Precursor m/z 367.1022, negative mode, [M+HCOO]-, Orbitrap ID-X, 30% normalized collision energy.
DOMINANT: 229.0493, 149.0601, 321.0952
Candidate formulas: C8H21F2N4O3PS (0.0 ppm), C13H10N10O (+0.3 ppm), C15H13F3N4O (-0.5 ppm), C9H21ClF2N4O2S (-0.6 ppm), C16H18O7 (-3.9 ppm); 34 CHNOPSFCl formulas within 5 ppm. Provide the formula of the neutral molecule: C16H18O7. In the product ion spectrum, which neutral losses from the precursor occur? CH2O2 (formic acid from the adduct) to 321.0952. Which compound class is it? Naphthopyrans / Naphthopyranones. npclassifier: Polyketides; Naphthalenes; Naphthoquinones. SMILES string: CC1OC(CCO)CC2(O)C(=O)c3cccc(O)c3C(=O)C12O. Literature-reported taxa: Streptomyces hebeiensis.
